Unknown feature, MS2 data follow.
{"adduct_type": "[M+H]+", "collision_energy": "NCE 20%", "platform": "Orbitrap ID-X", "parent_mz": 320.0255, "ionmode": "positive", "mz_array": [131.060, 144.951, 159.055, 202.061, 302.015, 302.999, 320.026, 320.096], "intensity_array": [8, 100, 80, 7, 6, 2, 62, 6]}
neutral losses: H2O (water) to 302.015
formula: C14H10ClN3O2S
smiles: C(NC(=O)c1ccc(Cl)s1)c1nccnc1-c1ccoc1
